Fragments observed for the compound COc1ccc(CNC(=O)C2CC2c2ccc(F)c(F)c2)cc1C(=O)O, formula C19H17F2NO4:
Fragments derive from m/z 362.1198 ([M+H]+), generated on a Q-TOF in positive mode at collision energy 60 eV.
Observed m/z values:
productMz 77.039 | relInt 43
productMz 89.039 | relInt 2
productMz 91.054 | relInt 2
productMz 105.034 | relInt 49
productMz 109.011 | relInt 6
productMz 127.036 | relInt 6
productMz 133.029 | relInt 100
productMz 135.045 | relInt 6
productMz 151.036 | relInt 4
productMz 153.051 | relInt 7
productMz 163.036 | relInt 9
productMz 165.055 | relInt 13
